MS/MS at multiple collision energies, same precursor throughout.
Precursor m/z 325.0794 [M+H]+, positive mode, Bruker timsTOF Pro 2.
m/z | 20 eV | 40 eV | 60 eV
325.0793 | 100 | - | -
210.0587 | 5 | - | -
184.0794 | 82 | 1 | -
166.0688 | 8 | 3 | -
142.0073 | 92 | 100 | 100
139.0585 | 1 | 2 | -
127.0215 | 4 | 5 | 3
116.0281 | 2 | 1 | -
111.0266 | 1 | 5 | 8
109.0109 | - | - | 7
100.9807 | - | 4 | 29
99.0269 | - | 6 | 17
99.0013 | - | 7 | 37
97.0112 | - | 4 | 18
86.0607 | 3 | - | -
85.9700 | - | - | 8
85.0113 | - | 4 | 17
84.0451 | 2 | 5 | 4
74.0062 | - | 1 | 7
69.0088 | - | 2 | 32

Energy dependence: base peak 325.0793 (C13H17N4O2S2+) at low CE -> 142.0073 (C4H4N3OS+) at high CE.
{"fragments": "184.0794 C9H14NOS+; 142.0073 C4H4N3OS+; 99.0269 C5H7S+; 99.0013 C3H3N2S+; 97.0112 C5H5S+; 85.0113 C4H5S+; 69.0088 C2HN2O+", "formula": "C13H16N4O2S2", "smiles": "Cc1nnc(NC(=O)N2CC(C)OC(c3ccsc3)C2)s1", "name": "2-methyl-N-(5-methyl-1,3,4-thiadiazol-2-yl)-6-(thiophen-3-yl)morpholine-4-carboxamide"}
